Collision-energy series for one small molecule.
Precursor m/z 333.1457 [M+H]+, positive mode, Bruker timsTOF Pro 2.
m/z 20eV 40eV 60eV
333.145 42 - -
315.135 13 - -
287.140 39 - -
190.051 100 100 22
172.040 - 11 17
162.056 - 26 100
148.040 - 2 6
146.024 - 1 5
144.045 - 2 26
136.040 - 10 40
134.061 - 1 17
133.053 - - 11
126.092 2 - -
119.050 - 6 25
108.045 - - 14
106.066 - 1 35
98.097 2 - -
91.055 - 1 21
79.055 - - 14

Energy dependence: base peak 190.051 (C10H8NO3+) at low CE -> 162.056 (C9H8NO2+) at high CE.
- Which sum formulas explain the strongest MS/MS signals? 315.135 C17H19N2O4+, 287.140 C16H19N2O3+, 190.051 C10H8NO3+, 172.040 C10H6NO2+, 162.056 C9H8NO2+, 144.045 C9H6NO+, 136.040 C7H6NO2+, 134.061 C8H8NO+
- Molecular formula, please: C17H20N2O5
- Structural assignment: CC1Oc2c(cccc2C(=O)N2CCCC(C)(C(=O)O)C2)NC1=O
